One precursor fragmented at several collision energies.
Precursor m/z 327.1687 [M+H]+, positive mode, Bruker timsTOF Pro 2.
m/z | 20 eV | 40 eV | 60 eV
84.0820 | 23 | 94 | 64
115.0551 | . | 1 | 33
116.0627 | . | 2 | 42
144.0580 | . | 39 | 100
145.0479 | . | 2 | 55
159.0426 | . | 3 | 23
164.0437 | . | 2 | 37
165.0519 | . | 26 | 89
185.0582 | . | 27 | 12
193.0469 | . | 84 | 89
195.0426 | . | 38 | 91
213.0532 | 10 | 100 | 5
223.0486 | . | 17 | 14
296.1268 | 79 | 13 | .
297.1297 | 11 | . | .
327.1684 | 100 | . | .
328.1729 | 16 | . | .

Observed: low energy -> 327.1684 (C17H22F3N2O+) base peak; high energy -> 144.0580 (C10H8O+) base peak.
{"fragments": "296.1268 C16H17F3NO+, 213.0532 C11H8F3O+, 195.0426 C11H6F3+, 193.0469 C11H7F2O+, 185.0582 C10H8F3+, 164.0437 C10H6F2+, 159.0426 C8H6F3+, 144.0580 C10H8O+", "formula": "C17H21F3N2O", "smiles": "CNC1CCCN(C(=O)C2CC2c2cccc(C(F)(F)F)c2)C1", "name": "N-methyl-1-{2-[3-(trifluoromethyl)phenyl]cyclopropanecarbonyl}piperidin-3-amine"}
